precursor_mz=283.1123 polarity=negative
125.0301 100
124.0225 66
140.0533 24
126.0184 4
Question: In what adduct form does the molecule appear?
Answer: [M-H]-
Question: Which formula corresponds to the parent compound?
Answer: C13H20N2O3S
Question: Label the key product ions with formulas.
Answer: 140.0533 C7H10NS-, 125.0301 C6H7NS-, 124.0225 C6H6NS-
Question: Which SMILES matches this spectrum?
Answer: CC(C)(C)c1csc(C2CN(CC(=O)O)CCO2)n1
Question: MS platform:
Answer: Bruker timsTOF Pro 2
Question: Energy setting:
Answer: 60 eV
Question: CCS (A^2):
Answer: 180.9
